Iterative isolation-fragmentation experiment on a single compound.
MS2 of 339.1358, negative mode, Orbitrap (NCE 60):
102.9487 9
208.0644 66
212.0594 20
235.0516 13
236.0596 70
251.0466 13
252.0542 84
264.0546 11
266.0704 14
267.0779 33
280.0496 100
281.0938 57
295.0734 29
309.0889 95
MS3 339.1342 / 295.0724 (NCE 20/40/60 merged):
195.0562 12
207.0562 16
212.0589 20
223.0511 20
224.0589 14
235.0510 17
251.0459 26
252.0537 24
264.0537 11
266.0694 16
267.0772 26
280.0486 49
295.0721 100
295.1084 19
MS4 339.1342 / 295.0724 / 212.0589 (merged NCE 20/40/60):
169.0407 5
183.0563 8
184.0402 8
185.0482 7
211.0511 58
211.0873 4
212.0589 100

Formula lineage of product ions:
C19H19N2O4-, minus C3H8 gives C16H11N2O4-
What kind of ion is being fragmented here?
[M-H]-
Deduce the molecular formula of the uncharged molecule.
C19H20N2O4
Any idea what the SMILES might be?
CCOc1ccc(-c2[nH]ncc2-c2ccc(OC)c(OC)c2)c(O)c1
